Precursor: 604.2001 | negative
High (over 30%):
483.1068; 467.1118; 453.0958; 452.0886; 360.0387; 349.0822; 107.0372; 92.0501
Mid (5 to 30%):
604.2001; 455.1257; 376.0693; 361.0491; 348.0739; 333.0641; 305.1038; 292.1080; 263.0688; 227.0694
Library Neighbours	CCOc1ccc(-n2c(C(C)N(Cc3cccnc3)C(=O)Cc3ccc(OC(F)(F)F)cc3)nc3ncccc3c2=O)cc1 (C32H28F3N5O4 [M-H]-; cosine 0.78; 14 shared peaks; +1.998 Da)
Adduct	[M-H]-
Neutral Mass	605.2050
Candidate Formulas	C38H23N9 (-0.4 ppm), C23H45Cl2F3NO5PS (-1.9 ppm), C27H39ClF2N3O4PS (+3.0 ppm), C32H27F4N5O3 (+3.9 ppm); 341 CHNOPSFCl formulas within 5 ppm
Formula	C32H27F4N5O3
Precursor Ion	C32H26F4N5O3-
Groups	amide; benzene ring; pyridine; pyrimidine; trifluoromethyl; aryl fluoride
Smiles	CCOc1ccc(-n2c(C(C)N(Cc3cccnc3)C(=O)Cc3ccc(F)c(C(F)(F)F)c3)nc3ncccc3c2=O)cc1
Instrument	Orbitrap ID-X
Collision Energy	NCE 45
